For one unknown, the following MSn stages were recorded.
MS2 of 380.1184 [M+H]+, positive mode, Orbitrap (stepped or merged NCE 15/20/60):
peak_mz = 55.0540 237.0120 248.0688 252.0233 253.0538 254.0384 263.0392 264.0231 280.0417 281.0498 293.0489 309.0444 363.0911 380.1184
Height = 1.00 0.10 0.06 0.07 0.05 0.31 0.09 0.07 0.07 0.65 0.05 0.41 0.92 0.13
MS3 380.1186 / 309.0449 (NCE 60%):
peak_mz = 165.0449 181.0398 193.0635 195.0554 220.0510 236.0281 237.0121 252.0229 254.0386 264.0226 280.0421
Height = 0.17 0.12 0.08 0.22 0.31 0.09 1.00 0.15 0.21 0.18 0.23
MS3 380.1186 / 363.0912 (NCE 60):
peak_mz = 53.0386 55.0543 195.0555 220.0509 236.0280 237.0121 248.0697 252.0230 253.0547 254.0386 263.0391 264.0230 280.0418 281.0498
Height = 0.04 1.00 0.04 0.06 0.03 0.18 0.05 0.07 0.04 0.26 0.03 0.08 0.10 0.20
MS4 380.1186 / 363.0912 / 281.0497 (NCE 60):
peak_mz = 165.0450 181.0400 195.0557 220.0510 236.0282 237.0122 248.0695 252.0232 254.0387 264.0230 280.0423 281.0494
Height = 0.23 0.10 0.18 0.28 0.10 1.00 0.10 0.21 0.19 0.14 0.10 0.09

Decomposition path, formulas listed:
C19H18N5O2S+, minus C4H9N gives C15H9N4O2S+
C19H18N5O2S+, minus H3N gives C19H15N4O2S+, minus C5H6O gives C14H9N4OS+
Identify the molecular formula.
C19H17N5O2S
Which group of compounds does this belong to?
Phenylpyridines
Which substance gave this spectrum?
BAY 60-6583
Identify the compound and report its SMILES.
N#Cc1c(N)nc(SCC(N)=O)c(C#N)c1-c1ccc(OCC2CC2)cc1
